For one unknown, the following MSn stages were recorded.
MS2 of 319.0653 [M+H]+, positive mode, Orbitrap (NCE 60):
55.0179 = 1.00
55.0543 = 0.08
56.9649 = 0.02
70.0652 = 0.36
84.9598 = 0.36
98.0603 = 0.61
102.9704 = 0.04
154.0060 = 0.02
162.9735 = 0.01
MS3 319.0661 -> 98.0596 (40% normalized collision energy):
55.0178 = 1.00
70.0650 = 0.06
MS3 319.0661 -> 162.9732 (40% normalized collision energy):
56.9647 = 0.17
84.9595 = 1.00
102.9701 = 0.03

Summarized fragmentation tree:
C13H14ClF2N2O3+ -(C8H6ClF2NO2)-> C5H8NO+
What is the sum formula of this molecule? C13H13ClF2N2O3. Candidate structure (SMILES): O=C1CCCC(C(=O)Nc2ccc(Cl)cc2OC(F)F)N1.
